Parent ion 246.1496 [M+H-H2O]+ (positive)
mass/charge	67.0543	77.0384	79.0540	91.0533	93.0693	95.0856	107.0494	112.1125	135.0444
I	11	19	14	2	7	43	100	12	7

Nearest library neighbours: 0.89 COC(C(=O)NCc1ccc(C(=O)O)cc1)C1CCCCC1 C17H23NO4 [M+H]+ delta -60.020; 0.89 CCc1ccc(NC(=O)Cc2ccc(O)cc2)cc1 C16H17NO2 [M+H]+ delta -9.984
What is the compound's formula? C15H21NO3
Formula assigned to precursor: C15H20NO2+
Single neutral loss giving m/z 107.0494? C8H13NO
What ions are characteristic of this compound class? 91.0533 = benzyl/tropylium; 77.0384 = phenyl
Can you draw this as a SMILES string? O=C(Cc1ccccc1O)NCC1CCCCC1O
Instrument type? Bruker timsTOF Pro 2
Energy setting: 40 eV
Collision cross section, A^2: 156.2
